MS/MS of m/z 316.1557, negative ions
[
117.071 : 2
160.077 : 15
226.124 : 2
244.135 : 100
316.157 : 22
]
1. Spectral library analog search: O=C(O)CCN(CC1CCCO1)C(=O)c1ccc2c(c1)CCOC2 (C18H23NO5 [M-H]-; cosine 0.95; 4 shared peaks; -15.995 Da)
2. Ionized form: [M-H]-
3. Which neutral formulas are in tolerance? C18H23NO4 (+0.8 ppm), C15H24FNO5 (-2.8 ppm), C16H20FN5O (-7.0 ppm); 27 CHNOPSFCl formulas within 10 ppm
4. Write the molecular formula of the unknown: C18H23NO4
5. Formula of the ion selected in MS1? C18H22NO4-
6. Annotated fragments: 244.135 C15H18NO2-; 160.077 C10H10NO-
7. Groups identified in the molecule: carboxylic acid; amide; benzene ring
8. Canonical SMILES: O=C(O)CCN(CC1CCCO1)C(=O)c1ccc2c(c1)CCC2
9. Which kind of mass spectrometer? Bruker timsTOF Pro 2
10. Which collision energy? stepped 20/40/60 eV
11. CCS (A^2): 184.7
